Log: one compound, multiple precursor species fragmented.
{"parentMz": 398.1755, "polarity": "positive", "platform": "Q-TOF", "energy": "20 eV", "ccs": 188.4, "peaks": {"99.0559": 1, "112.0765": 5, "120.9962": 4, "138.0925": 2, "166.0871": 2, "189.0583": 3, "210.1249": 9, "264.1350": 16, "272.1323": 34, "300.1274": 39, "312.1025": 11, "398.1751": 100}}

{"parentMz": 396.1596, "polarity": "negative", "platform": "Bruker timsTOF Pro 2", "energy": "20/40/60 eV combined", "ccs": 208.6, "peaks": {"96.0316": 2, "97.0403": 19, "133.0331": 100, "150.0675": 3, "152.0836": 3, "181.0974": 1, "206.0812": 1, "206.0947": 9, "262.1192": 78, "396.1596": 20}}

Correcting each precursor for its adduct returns 397.1682 from 398.1755 as [M+H]+, 397.1669 from 396.1596 as [M-H]-.
- Composition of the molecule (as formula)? C18H27N3O5S
- Give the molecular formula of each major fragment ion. from the [M+H]+ precursor, 312.1025 C13H18N3O4S+; 300.1274 C14H22NO4S+; 272.1323 C13H22NO3S+; 264.1350 C13H18N3O3+; 210.1249 C10H16N3O2+
- Structure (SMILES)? Cc1cc(NC(=O)C2CCN(C(=O)CCS(=O)(=O)C3CCCC3)CC2)no1
- Which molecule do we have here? 1-[3-(cyclopentanesulfonyl)propanoyl]-N-(5-methyl-1,2-oxazol-3-yl)piperidine-4-carboxamide
